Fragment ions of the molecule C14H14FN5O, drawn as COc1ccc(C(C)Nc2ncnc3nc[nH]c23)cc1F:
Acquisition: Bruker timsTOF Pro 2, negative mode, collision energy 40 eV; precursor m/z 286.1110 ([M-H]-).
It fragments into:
tall (above 30% of base peak): m/z 132.0320 [C5H2N5-] / 133.0395
medium (5-30%): m/z 106.0288 / 256.0644 [C12H7FN5O-]
short (below 5%): m/z 117.0203 [C5HN4-] / 144.0318 [C6H2N5-]
Collision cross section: 170.6
